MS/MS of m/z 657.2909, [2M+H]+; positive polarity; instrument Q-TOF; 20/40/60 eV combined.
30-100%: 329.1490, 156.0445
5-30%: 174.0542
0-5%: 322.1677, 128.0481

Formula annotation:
C18H20N2O4
Note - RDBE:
10
Name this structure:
3-[1-(isoquinolin-4-yl)-N-[(oxolan-2-yl)methyl]formamido]propanoic acid
Propose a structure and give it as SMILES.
O=C(O)CCN(CC1CCCO1)C(=O)c1cncc2ccccc12
